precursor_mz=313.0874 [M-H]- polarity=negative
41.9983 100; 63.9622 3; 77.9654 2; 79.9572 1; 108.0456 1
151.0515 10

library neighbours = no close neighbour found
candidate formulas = C10H16F6O4 (-1.9 ppm), C12H23ClO5S (-2.5 ppm), C13H18N2O5S (+3.3 ppm), C11H21ClFN2O3P (-5.0 ppm); 30 CHNOPSFCl formulas within 5 ppm
formula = C13H18N2O5S
fragments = 151.0515 C7H7N2O2-, 41.9983 CNO-
diagnostic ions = 41.9983 = cyanate
smiles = Cn1cc(C(=O)NS(=O)(=O)CC2CCCCO2)ccc1=O
name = 1-methyl-N-[(oxan-2-yl)methanesulfonyl]-6-oxo-1,6-dihydropyridine-3-carboxamide
instrument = Orbitrap ID-X
collision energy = NCE 60%
